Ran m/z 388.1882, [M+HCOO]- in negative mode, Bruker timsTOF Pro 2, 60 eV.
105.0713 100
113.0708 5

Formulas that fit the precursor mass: C19H25N3O3 (+1.2 ppm), C9H23F2N9O3 (+2.3 ppm), C15H29F3NO2P (+3.5 ppm), C16H32ClF2NS (-3.5 ppm); 38 CHNOPSFCl formulas within 10 ppm. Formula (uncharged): C19H25N3O3. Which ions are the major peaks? 113.0708 C5H9N2O-, 105.0713 C8H9-. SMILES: Cc1ccccc1CC(C)(C)NC(=O)CNC(=O)NCc1ccco1.
